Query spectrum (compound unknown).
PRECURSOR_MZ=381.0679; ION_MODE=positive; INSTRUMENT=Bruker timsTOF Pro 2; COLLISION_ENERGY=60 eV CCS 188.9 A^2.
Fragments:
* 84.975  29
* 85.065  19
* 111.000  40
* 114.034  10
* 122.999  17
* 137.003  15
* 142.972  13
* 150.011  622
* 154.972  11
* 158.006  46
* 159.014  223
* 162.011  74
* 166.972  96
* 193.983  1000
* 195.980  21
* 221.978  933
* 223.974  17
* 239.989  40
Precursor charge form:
[M+H]+
The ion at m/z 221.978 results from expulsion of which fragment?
C7H13NO3
Predicted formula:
C17H17ClN2O4S
Best-matching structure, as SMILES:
O=C(O)CN(C(=O)c1csc(-c2ccc(Cl)cc2)n1)C1CCOCC1
